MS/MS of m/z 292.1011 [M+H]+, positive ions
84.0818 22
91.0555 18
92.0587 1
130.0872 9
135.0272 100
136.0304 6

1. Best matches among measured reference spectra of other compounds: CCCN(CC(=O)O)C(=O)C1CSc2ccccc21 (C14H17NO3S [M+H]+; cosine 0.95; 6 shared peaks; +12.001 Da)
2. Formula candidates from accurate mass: C8H17N7OS2 (+0.8 ppm), C12H18FNO4S (-0.8 ppm), C15H17NO3S (+3.1 ppm), C13H14FN5S (-5.4 ppm), C16H10FN5 (+6.2 ppm); 32 CHNOPSFCl formulas within 10 ppm
3. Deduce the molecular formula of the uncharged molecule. C15H17NO3S
4. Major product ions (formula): 135.0272 C8H7S+, 130.0872 C6H12NO2+, 91.0555 C7H7+, 84.0818 C5H10N+
5. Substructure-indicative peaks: 91.0555 = benzyl/tropylium, 84.0818 = tetrahydropyridinium (piperidine type)
6. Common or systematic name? 1-(2,3-dihydro-1-benzothiophene-3-carbonyl)piperidine-2-carboxylic acid
7. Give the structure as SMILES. C1CCCN(C(=O)C2CSc3ccccc32)C1C(=O)O
8. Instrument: Bruker timsTOF Pro 2
9. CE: 40 eV
